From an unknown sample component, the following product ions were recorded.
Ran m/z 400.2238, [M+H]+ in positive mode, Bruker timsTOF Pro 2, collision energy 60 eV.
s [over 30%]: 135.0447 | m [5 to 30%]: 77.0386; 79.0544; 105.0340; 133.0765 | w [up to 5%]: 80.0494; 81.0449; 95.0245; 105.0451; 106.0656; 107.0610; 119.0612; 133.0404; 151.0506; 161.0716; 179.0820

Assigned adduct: [M+H]+. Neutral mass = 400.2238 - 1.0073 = 399.2165 Da.
formula_candidates=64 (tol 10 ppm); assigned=C22H29N3O4; error=+1.8 ppm; rdbe=10
Given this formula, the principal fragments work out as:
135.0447 C8H7O2+, loss of C14H23N3O2; methylenedioxybenzyl or methoxybenzoyl
133.0765 C8H9N2+, loss of C14H21NO4
105.0340 C7H5O+, loss of C15H25N3O3
81.0449 C4H5N2+, loss of C18H25NO4
79.0544 C6H7+, loss of C16H23N3O4
77.0386 C6H5+, loss of C16H25N3O4; phenyl
Fragment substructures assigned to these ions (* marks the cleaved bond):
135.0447 *Cc1ccc2c(c1)OCO2
The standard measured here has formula C22H29N3O4 and structure CCN(Cc1ccc2c(c1)OCO2)C(=O)C1CCCOC1c1ccnn1C(C)C.
